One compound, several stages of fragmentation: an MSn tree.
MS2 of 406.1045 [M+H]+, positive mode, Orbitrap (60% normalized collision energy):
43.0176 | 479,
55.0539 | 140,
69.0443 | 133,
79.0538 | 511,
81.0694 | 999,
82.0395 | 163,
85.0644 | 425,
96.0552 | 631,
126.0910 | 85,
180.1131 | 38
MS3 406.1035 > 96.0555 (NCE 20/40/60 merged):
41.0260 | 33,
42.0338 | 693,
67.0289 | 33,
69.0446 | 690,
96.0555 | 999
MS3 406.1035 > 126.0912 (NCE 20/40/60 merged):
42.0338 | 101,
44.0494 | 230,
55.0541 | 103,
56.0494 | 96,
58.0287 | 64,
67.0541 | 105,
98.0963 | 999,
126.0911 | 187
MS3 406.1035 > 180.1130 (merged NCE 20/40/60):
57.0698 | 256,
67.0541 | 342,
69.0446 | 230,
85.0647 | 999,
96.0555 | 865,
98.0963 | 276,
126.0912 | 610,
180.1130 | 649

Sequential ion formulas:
C16H19F3N3O4S+ -(C12H13F3O4S)-> C4H6N3+
C16H19F3N3O4S+ -(C7H5F3O3S)-> C9H14N3O+
- Elemental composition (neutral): C16H18F3N3O4S
- Translate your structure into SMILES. O=S(=O)(Nc1cnn(CC2CCCCO2)c1)c1ccc(OC(F)(F)F)cc1
